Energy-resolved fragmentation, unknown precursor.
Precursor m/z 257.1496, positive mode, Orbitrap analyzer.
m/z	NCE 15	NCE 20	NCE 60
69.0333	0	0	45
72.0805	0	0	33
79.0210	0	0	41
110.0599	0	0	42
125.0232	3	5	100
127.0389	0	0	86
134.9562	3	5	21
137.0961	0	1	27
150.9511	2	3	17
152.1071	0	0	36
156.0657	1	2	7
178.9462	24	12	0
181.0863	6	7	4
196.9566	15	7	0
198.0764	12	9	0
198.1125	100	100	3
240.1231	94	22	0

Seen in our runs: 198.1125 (C10H16NO3+) tops the low-energy scan, 125.0232 (C6H5O3+) tops the high-energy scan.
Adduct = [M+NH4]+
Fragments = 240.1231 C12H18NO4+, 198.1125 C10H16NO3+, 198.0764 C9H12NO4+, 152.1071 C9H14NO+, 137.0961 C9H13O+, 127.0389 C6H7O3+, 125.0232 C6H5O3+, 110.0599 C6H8NO+
Formula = C12H17NO4
Class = Pyranones and derivatives
Np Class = Polyketides / Cyclic polyketides / 2-pyrone derivatives
Smiles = COc1cc(C(NC(C)=O)C(C)C)oc(=O)c1
Name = Campyrone C
